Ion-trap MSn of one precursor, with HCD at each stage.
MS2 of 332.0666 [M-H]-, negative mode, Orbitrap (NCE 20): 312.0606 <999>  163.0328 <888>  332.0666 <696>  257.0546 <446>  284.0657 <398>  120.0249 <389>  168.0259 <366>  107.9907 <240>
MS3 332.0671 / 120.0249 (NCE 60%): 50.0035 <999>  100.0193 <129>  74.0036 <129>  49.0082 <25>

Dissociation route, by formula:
C16H12F2N3OS-, minus C9H9FN2OS gives C7H3FN-
Q: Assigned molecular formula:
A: C16H13F2N3OS
Q: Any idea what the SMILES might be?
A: c1(F)cc(F)ccc1CNC(=O)c1cc(-c2cccs2)nn1C
